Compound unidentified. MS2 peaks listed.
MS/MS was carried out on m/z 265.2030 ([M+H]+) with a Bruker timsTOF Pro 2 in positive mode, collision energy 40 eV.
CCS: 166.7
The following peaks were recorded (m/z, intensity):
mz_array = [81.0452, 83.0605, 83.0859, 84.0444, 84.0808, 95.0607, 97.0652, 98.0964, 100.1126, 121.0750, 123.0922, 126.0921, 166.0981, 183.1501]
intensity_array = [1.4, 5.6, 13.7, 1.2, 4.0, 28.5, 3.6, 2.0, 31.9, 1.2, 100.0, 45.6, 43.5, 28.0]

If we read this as [M+H]+, the neutral should be 265.2030 - 1.0073 = 264.1957 Da.
6 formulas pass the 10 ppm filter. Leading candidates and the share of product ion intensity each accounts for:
C11H25FN4O2 -1.6 ppm, 15%
C14H24N4O +2.7 ppm, 98%
C7H21FN10 +8.5 ppm, 17%
C7H21FN10 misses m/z 126.0921; C14H24N4O gets it as C7H12NO+.
Fragments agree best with C14H24N4O, which has 5 rings plus double bonds and a +2.7 ppm error.
Fragment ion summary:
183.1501 C10H19N2O+, loss of C4H6N2
166.0981 C8H12N3O+, loss of C6H13N
126.0921 C7H12NO+, loss of C7H13N3
123.0922 C7H11N2+, loss of C7H14N2O
100.1126 C6H14N+, loss of C8H11N3O
95.0607 C5H7N2+, loss of C9H18N2O
83.0859 C6H11+, loss of C8H14N4O
Parts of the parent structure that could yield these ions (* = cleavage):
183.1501 *CCCNC(=O)N1CCC(C)(C)C1
166.0981 *C(=O)NCCCn1cc(C)cn1
126.0921 *C(=O)N1CCC(C)(C)C1
123.0922 *CCCn1cc(C)cn1
The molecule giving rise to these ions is Cc1cnn(CCCNC(=O)N2CCC(C)(C)C2)c1 (C14H24N4O).
